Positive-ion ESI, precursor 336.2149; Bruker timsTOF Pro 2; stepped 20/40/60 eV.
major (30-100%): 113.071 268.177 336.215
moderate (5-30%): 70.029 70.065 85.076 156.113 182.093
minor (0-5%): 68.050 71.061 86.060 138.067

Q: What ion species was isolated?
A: [M+H]+
Q: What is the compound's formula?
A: C15H25N7O2
Q: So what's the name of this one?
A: N-[2-(1H-imidazol-1-yl)ethyl]-4-(piperazine-1-carbonyl)piperazine-1-carboxamide
Q: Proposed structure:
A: O=C(NCCn1ccnc1)N1CCN(C(=O)N2CCNCC2)CC1
